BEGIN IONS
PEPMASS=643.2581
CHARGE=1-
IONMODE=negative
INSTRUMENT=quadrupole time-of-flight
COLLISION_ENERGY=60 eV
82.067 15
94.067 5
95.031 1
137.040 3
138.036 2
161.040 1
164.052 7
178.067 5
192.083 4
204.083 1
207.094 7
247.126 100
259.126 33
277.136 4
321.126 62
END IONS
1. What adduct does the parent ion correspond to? [2M-H]-
2. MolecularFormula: C16H19FN2O4
3. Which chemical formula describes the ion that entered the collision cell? C32H37F2N4O8-
4. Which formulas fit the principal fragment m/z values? 277.136 C15H18FN2O2-; 247.126 C14H16FN2O-; 207.094 C11H12FN2O-; 192.083 C11H11FNO-; 178.067 C10H9FNO-; 164.052 C9H7FNO-; 94.067 C6H8N-; 82.067 C5H8N-
5. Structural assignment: O=C(c1ccc(F)cc1)N1CCN(C2(C(=O)O)CCOC2)CC1
